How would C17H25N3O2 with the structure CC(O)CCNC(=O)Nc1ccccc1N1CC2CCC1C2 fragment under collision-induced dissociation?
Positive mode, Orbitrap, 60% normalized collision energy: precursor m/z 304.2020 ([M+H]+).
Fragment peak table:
large, above 30% of base peak: m/z 81.070 [C6H9+] 147.055 [C8H7N2O+]
medium, 5-30%: m/z 79.054 [C6H7+] 109.076 [C6H9N2+] 119.060 [C7H7N2+] 121.076 [C7H9N2+] 135.055 [C7H7N2O+] 215.118 [C13H15N2O+]
